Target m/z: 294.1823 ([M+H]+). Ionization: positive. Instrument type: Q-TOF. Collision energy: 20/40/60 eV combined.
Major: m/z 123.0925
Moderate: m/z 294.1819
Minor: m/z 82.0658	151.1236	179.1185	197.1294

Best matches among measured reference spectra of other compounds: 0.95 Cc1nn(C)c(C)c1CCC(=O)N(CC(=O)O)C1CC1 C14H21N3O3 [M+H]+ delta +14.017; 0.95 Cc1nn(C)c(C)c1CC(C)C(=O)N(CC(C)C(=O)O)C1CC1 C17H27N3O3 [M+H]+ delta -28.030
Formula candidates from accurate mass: C14H28ClNO3 (-2.6 ppm), C15H23N3O3 (+3.7 ppm), C12H27N3O3S (-7.8 ppm); 14 CHNOPSFCl formulas within 10 ppm
Top-ranked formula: C15H23N3O3
Label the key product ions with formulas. 179.1185 C10H15N2O+; 123.0925 C7H11N2+
Calc. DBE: 6
Propose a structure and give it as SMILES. Cc1nn(C)c(C)c1CC(C)C(=O)N(CC(=O)O)C1CC1
